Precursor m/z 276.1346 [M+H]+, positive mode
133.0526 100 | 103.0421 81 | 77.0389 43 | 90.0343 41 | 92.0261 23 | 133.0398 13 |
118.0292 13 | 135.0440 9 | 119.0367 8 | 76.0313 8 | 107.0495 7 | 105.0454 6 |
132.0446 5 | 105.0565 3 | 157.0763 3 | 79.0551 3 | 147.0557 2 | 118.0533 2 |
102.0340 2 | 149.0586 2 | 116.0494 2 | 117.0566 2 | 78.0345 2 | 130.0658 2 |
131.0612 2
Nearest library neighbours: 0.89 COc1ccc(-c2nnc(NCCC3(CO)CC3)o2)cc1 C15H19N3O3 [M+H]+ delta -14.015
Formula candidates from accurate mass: C14H17N3O3 (+1.2 ppm), C9H20F3N3OS (-2.2 ppm), C14H17F4N (-8.7 ppm); 16 CHNOPSFCl formulas within 10 ppm
Molecular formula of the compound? C14H17N3O3
What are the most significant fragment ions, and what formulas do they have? 133.0398 C7H5N2O+, 107.0495 C7H7O+, 92.0261 C4H2N3+, 77.0389 C6H5+, 76.0313 C6H4+
m/z 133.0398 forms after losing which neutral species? C7H13NO2
Diagnostic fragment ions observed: 77.0389 = phenyl
Structure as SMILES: COc1ccc(-c2nnc(N3CC(C)(OC)C3)o2)cc1
Instrument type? Bruker timsTOF Pro 2
Energy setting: 60 eV
